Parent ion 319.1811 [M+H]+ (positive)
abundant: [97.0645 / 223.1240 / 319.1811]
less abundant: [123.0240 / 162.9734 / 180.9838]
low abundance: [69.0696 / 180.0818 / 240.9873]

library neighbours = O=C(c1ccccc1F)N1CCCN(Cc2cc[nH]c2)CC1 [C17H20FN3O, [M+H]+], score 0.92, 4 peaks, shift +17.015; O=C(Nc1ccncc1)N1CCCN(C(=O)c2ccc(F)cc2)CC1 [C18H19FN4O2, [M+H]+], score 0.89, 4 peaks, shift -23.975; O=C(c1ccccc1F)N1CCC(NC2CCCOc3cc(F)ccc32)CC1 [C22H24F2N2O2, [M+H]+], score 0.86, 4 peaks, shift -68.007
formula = C18H23FN2O2
smiles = CC1(C)CC1C(=O)N1CCCN(C(=O)c2ccc(F)cc2)CC1
instrument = Orbitrap ID-X
collision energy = NCE 20
